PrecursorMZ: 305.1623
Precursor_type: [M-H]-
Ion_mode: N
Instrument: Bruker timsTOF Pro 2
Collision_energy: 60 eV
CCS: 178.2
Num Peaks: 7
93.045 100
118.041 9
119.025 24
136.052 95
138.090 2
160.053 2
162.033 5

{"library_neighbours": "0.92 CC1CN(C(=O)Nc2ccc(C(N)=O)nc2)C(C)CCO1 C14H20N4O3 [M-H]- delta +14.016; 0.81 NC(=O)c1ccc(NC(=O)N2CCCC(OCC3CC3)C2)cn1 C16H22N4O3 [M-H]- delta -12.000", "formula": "C15H22N4O3", "fragments": "136.052 C6H6N3O-; 119.025 C6H3N2O-; 93.045 C5H5N2-", "groups": "amide; urea; pyridine; morpholine", "name": "N-(6-carbamoylpyridin-3-yl)-3-(2-methylpropyl)morpholine-4-carboxamide", "smiles": "C1CN(C(=O)Nc2ccc(C(N)=O)nc2)C(CC(C)C)CO1"}
